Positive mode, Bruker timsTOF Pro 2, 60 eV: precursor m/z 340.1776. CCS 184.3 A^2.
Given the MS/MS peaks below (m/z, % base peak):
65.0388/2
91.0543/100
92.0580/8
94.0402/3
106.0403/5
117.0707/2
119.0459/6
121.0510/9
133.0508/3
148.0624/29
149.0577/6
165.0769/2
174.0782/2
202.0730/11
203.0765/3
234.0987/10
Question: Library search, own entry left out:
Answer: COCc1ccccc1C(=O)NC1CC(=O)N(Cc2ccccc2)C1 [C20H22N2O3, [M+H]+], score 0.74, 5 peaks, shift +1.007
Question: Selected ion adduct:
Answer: [M+H]+
Question: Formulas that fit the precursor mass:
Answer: C13H24F3N5S (-0.4 ppm), C18H21N5O2 (+2.4 ppm), C17H26ClN3O2 (-3.0 ppm), C17H25NO6 (+6.3 ppm); 33 CHNOPSFCl formulas within 10 ppm
Question: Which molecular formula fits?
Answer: C18H21N5O2
Question: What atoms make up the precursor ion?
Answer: C18H22N5O2+
Question: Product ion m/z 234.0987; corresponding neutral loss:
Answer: C8H10
Question: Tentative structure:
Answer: Nc1nc(COC)ncc1-c1noc(C(CC)Cc2ccccc2)n1
